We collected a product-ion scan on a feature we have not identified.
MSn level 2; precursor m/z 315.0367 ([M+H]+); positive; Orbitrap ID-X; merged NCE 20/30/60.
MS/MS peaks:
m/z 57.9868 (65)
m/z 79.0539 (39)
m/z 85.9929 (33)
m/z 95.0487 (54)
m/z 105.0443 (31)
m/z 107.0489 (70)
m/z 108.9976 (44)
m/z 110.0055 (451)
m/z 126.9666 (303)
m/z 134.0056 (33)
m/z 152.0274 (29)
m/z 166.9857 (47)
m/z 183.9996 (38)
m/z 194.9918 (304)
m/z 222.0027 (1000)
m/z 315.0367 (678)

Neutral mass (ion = [M+H]+): 315.0367 - 1.0073 = 314.0294 Da.
5 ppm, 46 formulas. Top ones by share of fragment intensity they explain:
C14H10N4OS2 -0.6 ppm, 100%
C8H9F3N4O4S -0.8 ppm, 88%
C10H13ClF2N2O3S -2.9 ppm, 87%
C9H10F4N4S2 +3.6 ppm, 95%
C11H11FN4O2S2 -4.2 ppm, 100%
Coverage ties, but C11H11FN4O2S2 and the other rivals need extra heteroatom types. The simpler C14H10N4OS2 is right (-0.6 ppm; RDBE 12).
Sub-formulas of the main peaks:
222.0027 C8H6N4S2+, loss of C6H5O
107.0489 C7H7O+, loss of C7H4N4S2
95.0487 C6H7O+, loss of C8H4N4S2
79.0539 C6H7+, loss of C8H4N4OS2
Identified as c1ccc(OCc2nn3c(-c4cccs4)nnc3s2)cc1 (molecular formula C14H10N4OS2).
Isomeric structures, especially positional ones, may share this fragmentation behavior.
